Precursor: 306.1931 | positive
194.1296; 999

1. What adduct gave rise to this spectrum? [M+H]+
2. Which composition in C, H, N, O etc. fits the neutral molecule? C15H23N5O2
3. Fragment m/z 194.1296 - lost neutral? C5H8N2O
4. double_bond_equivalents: 7
5. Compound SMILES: N1(C(C)c2nc(C(C)C)no2)CCC(c2nc(C)no2)CC1
6. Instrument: Bruker timsTOF Pro 2
7. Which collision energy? 20 eV
8. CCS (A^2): 177.7
